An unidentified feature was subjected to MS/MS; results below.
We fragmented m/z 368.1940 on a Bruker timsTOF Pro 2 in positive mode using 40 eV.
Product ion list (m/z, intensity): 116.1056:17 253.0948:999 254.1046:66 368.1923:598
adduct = [M+Na]+
neutral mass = 345.2052
precursor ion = C19H27N3NaO3+
fragments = 254.1046 C15H14N2O2+; 253.0948 C13H14N2NaO2+
formula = C19H27N3O3
rdbe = 8
groups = lactam; urea; benzene ring; morpholine
smiles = CC1CN(C(=O)NCc2ccccc2CN2CCCC2=O)CC(C)O1
name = 2,6-dimethyl-N-({2-[(2-oxopyrrolidin-1-yl)methyl]phenyl}methyl)morpholine-4-carboxamide
